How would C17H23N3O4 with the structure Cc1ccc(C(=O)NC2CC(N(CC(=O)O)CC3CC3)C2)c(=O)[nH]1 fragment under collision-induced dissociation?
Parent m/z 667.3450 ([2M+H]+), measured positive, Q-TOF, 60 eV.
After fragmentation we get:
mz_array: [128.072, 136.040, 154.051, 182.119, 187.087, 188.074, 190.087, 205.098, 280.129, 334.176]
intensity_array: [5, 100, 6, 6, 12, 6, 2, 69, 4, 2]
